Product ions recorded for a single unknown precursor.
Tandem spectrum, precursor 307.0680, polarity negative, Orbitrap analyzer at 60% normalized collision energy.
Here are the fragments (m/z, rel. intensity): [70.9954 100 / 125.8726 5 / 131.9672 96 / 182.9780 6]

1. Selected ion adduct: [M-H]-
2. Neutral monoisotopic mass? 308.0750
3. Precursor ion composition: C15H16ClN2OS-
4. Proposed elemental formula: C15H17ClN2OS
5. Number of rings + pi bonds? 8
6. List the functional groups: amide, benzene ring, thiazole, aryl chloride
7. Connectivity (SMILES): Cc1nc(Cl)sc1C(=O)Nc1ccc(C(C)(C)C)cc1
8. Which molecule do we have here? N-(4-tert-butylphenyl)-2-chloro-4-methyl-1,3-thiazole-5-carboxamide
